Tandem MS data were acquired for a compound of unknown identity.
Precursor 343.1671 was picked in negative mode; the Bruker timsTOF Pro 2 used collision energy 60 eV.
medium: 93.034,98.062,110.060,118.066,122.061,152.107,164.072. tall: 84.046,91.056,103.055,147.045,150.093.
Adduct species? [M-H]-
Monoisotopic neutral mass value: 344.1736
What's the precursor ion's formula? C19H23N2O4-
Key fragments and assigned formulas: 150.093 C9H12NO-; 147.045 C9H7O2-; 103.055 C8H7-; 91.056 C7H7-; 84.046 C4H6NO-
Formula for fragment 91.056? C7H7-
Identify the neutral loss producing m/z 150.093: C10H11NO3
State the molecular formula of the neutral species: C19H24N2O4
IHD? 9
Identify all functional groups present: carboxylic acid; amide; benzene ring; piperidine
Structure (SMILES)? O=C(NC(Cc1ccccc1)C(=O)O)C1CCN(C(=O)C2CC2)CC1
